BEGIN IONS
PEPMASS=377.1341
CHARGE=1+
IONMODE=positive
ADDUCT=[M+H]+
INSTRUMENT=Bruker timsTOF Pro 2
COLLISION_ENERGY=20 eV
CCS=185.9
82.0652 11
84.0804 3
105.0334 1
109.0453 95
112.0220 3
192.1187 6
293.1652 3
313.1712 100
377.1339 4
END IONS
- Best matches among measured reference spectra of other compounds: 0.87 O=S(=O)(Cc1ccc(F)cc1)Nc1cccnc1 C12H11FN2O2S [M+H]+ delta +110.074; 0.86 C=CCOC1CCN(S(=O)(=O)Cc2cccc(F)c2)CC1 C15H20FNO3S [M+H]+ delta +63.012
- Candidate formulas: C15H24ClF3O5 (+1.0 ppm), C19H21FN2O3S (+3.0 ppm), C12H21F4N4O3P (-5.1 ppm), C14H19F3N6OS (-6.6 ppm), C12H26FN2O6PS (+9.3 ppm); 126 CHNOPSFCl formulas within 10 ppm
- What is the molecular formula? C19H21FN2O3S
- Assign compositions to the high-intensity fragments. 112.0220 C5H6NS+; 109.0453 C7H6F+; 82.0652 C5H8N+
- Any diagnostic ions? 109.0453 = fluorobenzyl, 84.0804 = tetrahydropyridinium (piperidine type)
- Predicted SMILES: O=C(NC1CCN(S(=O)(=O)Cc2ccc(F)cc2)CC1)c1ccccc1
- Name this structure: N-{1-[(4-fluorophenyl)methanesulfonyl]piperidin-4-yl}benzamide
